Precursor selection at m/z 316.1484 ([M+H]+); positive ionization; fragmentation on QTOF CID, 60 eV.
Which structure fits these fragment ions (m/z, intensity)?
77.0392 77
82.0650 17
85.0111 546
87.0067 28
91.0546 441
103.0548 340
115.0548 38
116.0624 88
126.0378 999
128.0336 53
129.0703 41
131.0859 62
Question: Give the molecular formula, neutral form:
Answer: C17H21N3OS
Question: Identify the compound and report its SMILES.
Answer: C1CC(NC(=O)NC(C)c2csc(C)n2)(c2ccccc2)C1
